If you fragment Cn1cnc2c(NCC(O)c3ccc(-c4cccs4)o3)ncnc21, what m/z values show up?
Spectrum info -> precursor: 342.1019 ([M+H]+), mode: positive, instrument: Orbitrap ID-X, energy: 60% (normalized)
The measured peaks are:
80.049 (11%) = C5H6N+
97.011 (11%)
110.990 (100%)
130.065 (5%)
133.051 (14%) = C6H5N4+
141.057 (9%)
147.026 (76%) = C9H7S+
151.061 (21%)
173.030 (12%) = C10H7NS+
174.037 (10%) = C10H8NS+
185.082 (5%)
211.086 (5%)
212.093 (93%) = C11H10N5+
213.101 (9%)
226.073 (6%) = C11H8N5O+
306.081 (10%) = C16H12N5S+
